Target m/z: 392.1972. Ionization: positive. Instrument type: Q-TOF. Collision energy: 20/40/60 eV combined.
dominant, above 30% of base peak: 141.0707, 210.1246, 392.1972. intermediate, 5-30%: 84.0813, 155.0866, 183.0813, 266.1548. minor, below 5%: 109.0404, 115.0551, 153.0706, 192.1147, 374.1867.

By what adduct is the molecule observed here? [M+H]+
Composition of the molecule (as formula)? C23H25N3O3
Please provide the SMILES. Cc1c(C(=O)O)cnn1C1CCN(C(=O)CCc2ccc3ccccc3c2)CC1
